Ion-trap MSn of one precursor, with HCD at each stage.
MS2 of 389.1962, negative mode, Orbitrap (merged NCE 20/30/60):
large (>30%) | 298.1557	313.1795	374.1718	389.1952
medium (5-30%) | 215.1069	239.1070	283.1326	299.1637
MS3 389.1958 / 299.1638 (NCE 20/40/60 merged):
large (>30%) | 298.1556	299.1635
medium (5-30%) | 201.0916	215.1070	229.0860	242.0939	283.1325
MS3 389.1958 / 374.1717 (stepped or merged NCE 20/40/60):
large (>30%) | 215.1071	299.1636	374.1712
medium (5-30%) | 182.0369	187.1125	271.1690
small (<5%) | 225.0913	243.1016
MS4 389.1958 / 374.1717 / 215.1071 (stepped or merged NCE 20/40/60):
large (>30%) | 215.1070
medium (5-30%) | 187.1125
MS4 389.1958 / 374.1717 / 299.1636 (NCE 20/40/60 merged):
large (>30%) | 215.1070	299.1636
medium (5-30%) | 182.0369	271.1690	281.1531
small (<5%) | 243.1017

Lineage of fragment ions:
C22H29O6-, minus C3H6O3 gives C19H23O3-
C22H29O6-, minus CH3 gives C21H26O6-, minus C7H11O4 gives C14H15O2-
C22H29O6-, minus CH3 gives C21H26O6-, minus C2H3O3 gives C19H23O3-
{"adduct": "[M-H]-", "formula": "C22H30O6", "class": "Terpene lactones", "smiles": "COc1c(C(C)C)c(O)c(O)c2c1C(OC)C1OC(=O)C23CCCC(C)(C)C13", "name": "11,12-Dihydroxy-7,14-dimethoxy-8,11,13-abietatrien-20,6-olide", "reported_from": "Salvia rosmarinus, Salvia officinalis"}
